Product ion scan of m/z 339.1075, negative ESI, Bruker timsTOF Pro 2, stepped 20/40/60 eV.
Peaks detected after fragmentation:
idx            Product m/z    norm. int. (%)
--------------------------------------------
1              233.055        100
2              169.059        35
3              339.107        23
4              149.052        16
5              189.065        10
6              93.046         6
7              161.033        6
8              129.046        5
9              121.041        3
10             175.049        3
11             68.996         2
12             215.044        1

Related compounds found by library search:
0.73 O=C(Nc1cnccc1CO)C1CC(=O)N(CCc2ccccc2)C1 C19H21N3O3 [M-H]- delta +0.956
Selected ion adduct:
[M-H]-
Possible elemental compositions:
C15H15F3N4O2 (+0.2 ppm), C19H23Cl2F (-3.8 ppm), C7H20ClF3N8S (-7.2 ppm), C16H24Cl2F2O (-7.2 ppm), C9H18ClFN8O3 (-7.8 ppm); 75 CHNOPSFCl formulas within 10 ppm
Which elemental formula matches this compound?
C15H15F3N4O2
Fragment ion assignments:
189.065 C8H8F3N2-; 169.059 C8H7F2N2-; 149.052 C8H6FN2-
Please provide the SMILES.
O=C(Cn1nc(C(F)(F)F)c2c1CCC2)Nc1cnccc1CO
Identify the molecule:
N-[4-(hydroxymethyl)pyridin-3-yl]-2-[3-(trifluoromethyl)-1H,4H,5H,6H-cyclopenta[c]pyrazol-1-yl]acetamide
